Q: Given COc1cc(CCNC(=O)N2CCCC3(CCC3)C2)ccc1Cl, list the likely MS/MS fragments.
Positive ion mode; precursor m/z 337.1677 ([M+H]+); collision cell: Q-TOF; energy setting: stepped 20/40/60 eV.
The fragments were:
152.108;100 337.169;53 109.101;26 126.128;16 67.055;14 124.113;11 81.071;10 134.097;8 79.055;7 169.042;6 96.082;5 107.086;5 134.073;5 91.055;4 86.061;4 154.019;3 103.055;3 77.040;3 95.086;2
CCS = 178.1
